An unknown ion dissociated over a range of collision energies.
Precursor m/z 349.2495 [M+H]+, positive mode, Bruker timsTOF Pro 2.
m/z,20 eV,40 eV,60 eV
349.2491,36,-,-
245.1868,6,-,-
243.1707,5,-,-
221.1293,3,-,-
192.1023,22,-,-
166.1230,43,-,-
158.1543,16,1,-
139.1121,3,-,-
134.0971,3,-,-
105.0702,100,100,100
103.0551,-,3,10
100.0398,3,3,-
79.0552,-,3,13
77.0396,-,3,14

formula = C20H32N2O3
smiles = Cc1ccc(CN(CCO)C(=O)NCC2CCOC2C(C)(C)C)cc1
